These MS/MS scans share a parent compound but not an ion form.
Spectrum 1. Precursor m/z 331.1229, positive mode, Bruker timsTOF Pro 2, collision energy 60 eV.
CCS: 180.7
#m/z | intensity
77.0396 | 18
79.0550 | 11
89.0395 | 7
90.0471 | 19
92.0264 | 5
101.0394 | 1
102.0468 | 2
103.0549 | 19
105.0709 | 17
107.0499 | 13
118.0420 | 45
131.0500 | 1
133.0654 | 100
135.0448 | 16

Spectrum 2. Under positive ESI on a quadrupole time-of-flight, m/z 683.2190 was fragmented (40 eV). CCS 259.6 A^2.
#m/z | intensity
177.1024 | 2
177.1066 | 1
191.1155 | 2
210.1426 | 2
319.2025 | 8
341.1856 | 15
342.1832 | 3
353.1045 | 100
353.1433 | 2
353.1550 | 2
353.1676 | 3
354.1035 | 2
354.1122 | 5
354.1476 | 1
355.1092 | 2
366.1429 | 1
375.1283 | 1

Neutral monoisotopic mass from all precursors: 330.1156 from 331.1229 as [M+H]+; 330.1149 from 683.2190 as [2M+Na]+.
{"formula": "C16H18N4O2S", "fragments": "from the [M+H]+ precursor, 107.0499 C7H7O+, 90.0471 C7H6+, 89.0395 C7H5+, 79.0550 C6H7+, 77.0396 C6H5+", "smiles": "CCn1c(C)nnc1SCc1ncc(-c2cccc(OC)c2)o1"}
